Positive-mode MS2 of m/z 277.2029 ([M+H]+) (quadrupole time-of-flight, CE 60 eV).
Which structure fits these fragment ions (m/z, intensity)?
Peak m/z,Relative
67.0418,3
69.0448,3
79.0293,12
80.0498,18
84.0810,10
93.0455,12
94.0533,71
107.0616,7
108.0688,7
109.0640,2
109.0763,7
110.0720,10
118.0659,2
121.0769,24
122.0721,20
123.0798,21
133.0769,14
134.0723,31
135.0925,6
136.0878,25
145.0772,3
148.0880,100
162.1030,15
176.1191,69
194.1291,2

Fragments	176.1191 C10H14N3+, 148.0880 C8H10N3+, 136.0878 C7H10N3+, 134.0723 C7H8N3+, 94.0533 C5H6N2+
Formula	C15H24N4O
Smiles	C1CCN(c2ccnc(C)n2)C(C(=O)NC(C)(C)C)C1
Name	N-tert-butyl-1-(2-methylpyrimidin-4-yl)piperidine-2-carboxamide
